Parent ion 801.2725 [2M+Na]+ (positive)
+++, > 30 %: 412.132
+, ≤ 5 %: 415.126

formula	C19H23N3O4S
instrument	Bruker timsTOF Pro 2
collision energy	40 eV
ccs	271.8
